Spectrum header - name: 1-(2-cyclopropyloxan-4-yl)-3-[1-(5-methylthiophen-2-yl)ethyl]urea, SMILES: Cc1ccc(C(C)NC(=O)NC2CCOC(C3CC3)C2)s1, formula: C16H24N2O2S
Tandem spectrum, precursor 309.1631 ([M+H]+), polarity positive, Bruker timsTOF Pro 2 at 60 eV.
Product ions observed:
mz = 77.0391, ab = 61
mz = 79.0549, ab = 132
mz = 81.0707, ab = 85
mz = 85.0109, ab = 45
mz = 91.0547, ab = 382
mz = 97.0114, ab = 723
mz = 110.0190, ab = 137
mz = 125.0426, ab = 1000
CCS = 172.6
